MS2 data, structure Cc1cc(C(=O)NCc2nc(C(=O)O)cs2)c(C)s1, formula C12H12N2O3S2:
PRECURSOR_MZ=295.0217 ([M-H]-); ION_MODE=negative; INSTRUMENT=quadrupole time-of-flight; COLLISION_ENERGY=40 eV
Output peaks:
- {70.9839, 9}
- {97.9947, 8}
- {113.0178, 100} = C4H5N2S-
- {136.0221, 5} = C7H6NS-
- {178.0326, 25}
- {179.0297, 9}
- {210.0048, 11}
- {217.0446, 4}
CCS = 173.0
